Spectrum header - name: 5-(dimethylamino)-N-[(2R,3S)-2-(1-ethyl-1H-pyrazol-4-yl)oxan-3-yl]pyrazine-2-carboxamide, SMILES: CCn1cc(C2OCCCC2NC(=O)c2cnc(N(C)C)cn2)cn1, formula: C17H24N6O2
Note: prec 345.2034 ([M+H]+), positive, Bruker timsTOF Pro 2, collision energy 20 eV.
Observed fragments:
m/z,Intensität
150.0670,20
167.0936,9
179.1190,100
249.1353,2
345.2033,2
Ion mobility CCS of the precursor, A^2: 188.6
